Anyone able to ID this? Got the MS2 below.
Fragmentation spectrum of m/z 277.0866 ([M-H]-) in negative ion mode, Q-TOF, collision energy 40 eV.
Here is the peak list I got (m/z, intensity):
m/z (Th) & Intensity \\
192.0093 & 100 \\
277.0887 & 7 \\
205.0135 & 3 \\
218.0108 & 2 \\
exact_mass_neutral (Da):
278.0934
From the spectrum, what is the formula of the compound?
C13H15ClN4O
Double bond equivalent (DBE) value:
8
Predicted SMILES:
O=c1nc(CN2CCNCC2)[nH]c2ccc(Cl)cc12
